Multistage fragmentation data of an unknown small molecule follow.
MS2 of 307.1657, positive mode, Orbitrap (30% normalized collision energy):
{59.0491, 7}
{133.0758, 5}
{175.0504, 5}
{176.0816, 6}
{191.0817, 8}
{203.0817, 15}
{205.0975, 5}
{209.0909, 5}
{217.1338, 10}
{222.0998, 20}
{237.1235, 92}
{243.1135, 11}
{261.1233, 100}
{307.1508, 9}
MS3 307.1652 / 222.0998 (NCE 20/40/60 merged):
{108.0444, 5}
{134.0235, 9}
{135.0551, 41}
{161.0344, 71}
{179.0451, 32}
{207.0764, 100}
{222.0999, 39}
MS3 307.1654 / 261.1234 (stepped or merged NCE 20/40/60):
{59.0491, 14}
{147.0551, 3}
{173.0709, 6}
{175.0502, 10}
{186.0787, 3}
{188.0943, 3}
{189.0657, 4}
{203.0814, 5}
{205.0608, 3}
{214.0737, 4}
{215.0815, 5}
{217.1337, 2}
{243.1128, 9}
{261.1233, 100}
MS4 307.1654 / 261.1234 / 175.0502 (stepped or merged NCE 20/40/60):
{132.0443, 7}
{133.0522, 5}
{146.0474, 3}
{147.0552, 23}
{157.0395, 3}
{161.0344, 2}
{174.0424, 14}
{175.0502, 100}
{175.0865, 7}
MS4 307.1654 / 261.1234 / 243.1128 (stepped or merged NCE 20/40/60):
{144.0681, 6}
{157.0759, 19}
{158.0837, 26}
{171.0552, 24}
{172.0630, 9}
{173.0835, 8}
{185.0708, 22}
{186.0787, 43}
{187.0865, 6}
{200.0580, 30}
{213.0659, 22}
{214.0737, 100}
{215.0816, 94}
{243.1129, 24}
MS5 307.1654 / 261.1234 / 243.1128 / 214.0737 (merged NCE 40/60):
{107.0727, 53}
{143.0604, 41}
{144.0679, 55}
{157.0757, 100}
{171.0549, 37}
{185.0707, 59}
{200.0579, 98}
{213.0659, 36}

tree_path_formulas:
C16H23N2O4+, minus C5H9O gives C11H14N2O3+
C16H23N2O4+, minus C2H6O gives C14H17N2O3+, minus C5H10O gives C9H7N2O2+
C16H23N2O4+, minus C2H6O gives C14H17N2O3+, minus H2O gives C14H15N2O2+, minus C2H5 gives C12H10N2O2+
1. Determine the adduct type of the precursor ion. [M+H]+
2. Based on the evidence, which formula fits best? C16H22N2O4
3. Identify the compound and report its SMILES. CCOC(=O)Nc1ccc2c(c1)N(CC)C(=O)C(C)(C)CO2
